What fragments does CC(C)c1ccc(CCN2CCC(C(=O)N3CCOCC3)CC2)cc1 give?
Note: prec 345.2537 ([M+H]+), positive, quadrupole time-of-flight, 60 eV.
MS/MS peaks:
30-100%: 91.0550 [C7H7+] 105.0705 [C8H9+] 119.0862 [C9H11+] 147.1176 [C11H15+]
5-30%: 79.0549 [C6H7+] 103.0553 [C8H7+] 117.0706 [C9H9+] 132.0936 [C10H12+]
